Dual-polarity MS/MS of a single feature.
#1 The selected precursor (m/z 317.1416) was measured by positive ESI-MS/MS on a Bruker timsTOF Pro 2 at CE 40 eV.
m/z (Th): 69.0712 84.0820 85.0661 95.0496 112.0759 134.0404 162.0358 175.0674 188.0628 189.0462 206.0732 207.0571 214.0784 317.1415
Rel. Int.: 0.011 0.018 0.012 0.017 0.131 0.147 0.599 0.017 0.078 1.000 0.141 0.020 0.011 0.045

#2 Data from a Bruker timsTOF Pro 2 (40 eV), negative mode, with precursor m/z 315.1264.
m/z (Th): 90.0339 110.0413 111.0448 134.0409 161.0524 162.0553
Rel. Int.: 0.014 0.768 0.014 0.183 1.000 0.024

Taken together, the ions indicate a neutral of 316.1343 from 317.1416 as [M+H]+, 316.1337 from 315.1264 as [M-H]-.
Formula	C16H17FN4O2
Fragments	from the [M+H]+ precursor, 206.0732 C10H9FN3O+; 189.0462 C10H6FN2O+; 162.0358 C9H5FNO+; 134.0404 C8H5FN+; 112.0759 C6H10NO+
Smiles	CC1NC(=O)CCC1NC(=O)c1cc(F)ccc1-n1ccnc1
Name	5-fluoro-2-(1H-imidazol-1-yl)-N-(2-methyl-6-oxopiperidin-3-yl)benzamide
